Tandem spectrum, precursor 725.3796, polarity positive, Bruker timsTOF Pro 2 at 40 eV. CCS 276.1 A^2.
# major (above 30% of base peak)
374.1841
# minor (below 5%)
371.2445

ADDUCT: [2M+Na]+
NEUTRAL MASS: 351.1947
FORMULA: C21H25N3O2
RDBE: 11
